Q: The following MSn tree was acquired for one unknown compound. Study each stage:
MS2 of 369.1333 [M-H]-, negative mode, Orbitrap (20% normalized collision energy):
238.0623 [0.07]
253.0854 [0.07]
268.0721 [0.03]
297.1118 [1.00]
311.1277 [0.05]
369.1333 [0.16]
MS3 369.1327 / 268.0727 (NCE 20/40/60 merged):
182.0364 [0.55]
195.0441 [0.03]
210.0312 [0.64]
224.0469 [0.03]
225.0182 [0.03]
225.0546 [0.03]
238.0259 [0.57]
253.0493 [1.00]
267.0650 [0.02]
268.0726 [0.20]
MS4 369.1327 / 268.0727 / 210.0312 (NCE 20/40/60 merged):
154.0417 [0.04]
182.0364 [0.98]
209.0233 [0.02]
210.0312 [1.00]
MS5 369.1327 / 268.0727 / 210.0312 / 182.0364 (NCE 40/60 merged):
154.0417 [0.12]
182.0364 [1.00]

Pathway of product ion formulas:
C21H21O6-, minus C5H9O2 gives C16H12O4-, minus C3H6O gives C13H6O3-, minus CO gives C12H6O2-
1. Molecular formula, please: C21H22O6
2. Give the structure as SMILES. CCOc1cc2c(C(=O)O)cc3ccc(OC)c(OCC)c3c2cc1OC
